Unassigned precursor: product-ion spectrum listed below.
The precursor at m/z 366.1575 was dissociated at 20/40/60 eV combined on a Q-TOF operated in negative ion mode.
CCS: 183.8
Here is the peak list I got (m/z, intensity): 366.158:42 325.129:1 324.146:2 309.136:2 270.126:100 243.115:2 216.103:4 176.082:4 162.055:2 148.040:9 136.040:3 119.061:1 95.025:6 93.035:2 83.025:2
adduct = [M-H]-
formula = C19H21N5O3
smiles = Cc1nc(COc2cccc(C(=O)N3CCCCC3c3cn[nH]c3)c2)no1
